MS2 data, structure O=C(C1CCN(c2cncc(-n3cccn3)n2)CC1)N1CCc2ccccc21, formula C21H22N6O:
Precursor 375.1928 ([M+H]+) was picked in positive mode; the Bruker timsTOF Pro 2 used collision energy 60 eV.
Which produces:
High [>30%]	174.078 [C8H8N5+]
Mid [5-30%]	93.045 120.056 [C6H6N3+] 128.050 [C9H6N+] 133.076 [C8H9N2+] 145.051 [C7H5N4+] 147.067 [C7H7N4+] 160.087 [C9H10N3+]
CCS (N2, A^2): 192.8
